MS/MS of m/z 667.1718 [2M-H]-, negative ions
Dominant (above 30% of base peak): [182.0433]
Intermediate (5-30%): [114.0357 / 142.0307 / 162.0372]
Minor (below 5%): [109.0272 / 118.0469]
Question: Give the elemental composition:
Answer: C12H13F3N4O4
Question: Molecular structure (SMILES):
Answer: COc1cc(NC(=O)N2CC(C(=O)O)C(C(F)(F)F)C2)ncn1
Question: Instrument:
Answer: Bruker timsTOF Pro 2
Question: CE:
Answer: 60 eV
Question: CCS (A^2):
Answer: 237.2
